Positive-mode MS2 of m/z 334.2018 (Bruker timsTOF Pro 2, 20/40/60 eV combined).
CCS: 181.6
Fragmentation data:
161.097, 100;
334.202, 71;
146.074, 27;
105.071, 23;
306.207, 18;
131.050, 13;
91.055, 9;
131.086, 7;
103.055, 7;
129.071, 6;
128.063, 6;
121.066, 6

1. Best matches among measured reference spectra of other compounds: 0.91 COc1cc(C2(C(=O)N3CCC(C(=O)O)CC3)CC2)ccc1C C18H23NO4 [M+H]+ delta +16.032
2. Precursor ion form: [M+H]+
3. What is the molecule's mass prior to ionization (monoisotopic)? 333.1940
4. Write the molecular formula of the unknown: C19H27NO4
5. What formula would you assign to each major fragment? 306.207 C18H28NO3+; 161.097 C11H13O+; 146.074 C10H10O+; 131.086 C10H11+; 131.050 C9H7O+; 105.071 C8H9+; 103.055 C8H7+; 91.055 C7H7+
6. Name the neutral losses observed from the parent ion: CO (carbon monoxide) to 306.207
7. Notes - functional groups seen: amide, alcohol, methoxy, benzene ring, pyrrolidine
8. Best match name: {1-[1-(3-methoxy-4-methylphenyl)cyclopropanecarbonyl]-3-(methoxymethyl)pyrrolidin-3-yl}methanol
9. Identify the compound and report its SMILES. COCC1(CO)CCN(C(=O)C2(c3ccc(C)c(OC)c3)CC2)C1
